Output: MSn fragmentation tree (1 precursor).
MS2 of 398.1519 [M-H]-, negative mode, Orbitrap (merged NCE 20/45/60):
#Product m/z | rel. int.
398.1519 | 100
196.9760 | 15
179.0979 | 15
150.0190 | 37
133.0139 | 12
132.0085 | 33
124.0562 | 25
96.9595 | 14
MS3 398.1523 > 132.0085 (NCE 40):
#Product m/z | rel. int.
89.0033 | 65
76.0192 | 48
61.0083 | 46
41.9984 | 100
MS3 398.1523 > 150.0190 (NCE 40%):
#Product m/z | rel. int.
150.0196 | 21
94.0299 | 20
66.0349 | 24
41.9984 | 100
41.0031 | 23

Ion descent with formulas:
C21H21FN3O4- -(C14H19FN2O2)-> C7H2NO2-
C21H21FN3O4- -(C14H17FN2O)-> C7H4NO3-
{"formula": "C21H22FN3O4", "smiles": "CC1(C)Oc2ccc(NC(=O)C(=O)N3CCN(c4ccc(F)cc4)CC3)cc2O1"}
